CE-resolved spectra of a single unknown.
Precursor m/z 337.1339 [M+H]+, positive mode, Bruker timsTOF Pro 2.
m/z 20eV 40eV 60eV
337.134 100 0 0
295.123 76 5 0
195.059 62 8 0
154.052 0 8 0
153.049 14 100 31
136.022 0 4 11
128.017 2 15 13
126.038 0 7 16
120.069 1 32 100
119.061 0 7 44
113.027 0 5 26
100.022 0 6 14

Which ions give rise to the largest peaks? 295.123 C13H19N4O2S+; 195.059 C9H11N2OS+; 153.049 C7H9N2S+; 136.022 C7H6NS+; 100.022 C4H6NS+
Proposed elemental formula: C15H20N4O3S
Resolved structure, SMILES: C(c1csc(N(C(C)=O)C2CC2)n1)n1c(C(C)(C)C)noc1=O
